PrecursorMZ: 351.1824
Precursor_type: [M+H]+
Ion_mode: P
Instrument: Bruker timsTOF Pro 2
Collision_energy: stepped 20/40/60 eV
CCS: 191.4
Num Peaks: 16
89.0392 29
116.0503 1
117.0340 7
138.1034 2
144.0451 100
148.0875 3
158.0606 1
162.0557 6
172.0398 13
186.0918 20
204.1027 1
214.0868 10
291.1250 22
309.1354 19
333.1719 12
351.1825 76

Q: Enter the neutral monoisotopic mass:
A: 350.1743
Q: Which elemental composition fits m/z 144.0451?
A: C9H6NO+
Q: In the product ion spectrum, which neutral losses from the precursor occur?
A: H2O (water) to 333.1719; C3H6 (propene) to 309.1354
Q: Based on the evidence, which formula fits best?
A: C20H22N4O2
Q: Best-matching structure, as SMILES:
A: CCCOc1nc(C(=O)Nc2cc3n(n2)CCCC3)cc2ccccc12
Q: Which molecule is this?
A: 1-propoxy-N-{4H,5H,6H,7H-pyrazolo[1,5-a]pyridin-2-yl}isoquinoline-3-carboxamide
